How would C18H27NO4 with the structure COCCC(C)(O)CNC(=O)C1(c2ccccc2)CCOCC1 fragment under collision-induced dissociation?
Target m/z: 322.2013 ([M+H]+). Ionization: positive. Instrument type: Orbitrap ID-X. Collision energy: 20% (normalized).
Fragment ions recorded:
≤ 5 %: [143.086]
5–30 %: [84.081, 116.107, 272.165, 322.201]
> 30 %: [161.096, 304.191]
